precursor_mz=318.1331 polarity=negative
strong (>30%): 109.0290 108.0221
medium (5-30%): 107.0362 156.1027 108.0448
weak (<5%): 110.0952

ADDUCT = [M-H]-
FORMULA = C17H21NO5
SMILES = O=C(O)CCC1CCCCN1C(=O)C1COc2ccccc2O1
NAME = 3-[1-(2,3-dihydro-1,4-benzodioxine-2-carbonyl)piperidin-2-yl]propanoic acid
INSTRUMENT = Bruker timsTOF Pro 2
COLLISION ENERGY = 60 eV
CCS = 186.4
